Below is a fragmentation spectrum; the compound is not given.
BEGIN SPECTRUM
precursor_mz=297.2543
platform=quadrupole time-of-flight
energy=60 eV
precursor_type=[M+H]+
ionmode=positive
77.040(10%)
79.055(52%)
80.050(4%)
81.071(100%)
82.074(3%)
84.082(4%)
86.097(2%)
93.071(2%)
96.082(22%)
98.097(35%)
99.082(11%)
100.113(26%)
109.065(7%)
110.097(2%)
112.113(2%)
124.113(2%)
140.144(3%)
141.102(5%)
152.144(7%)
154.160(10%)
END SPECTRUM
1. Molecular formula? C17H32N2O2
2. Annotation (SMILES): CC(C)CN1CCCC(CNC(=O)C2(O)CCCCC2)C1
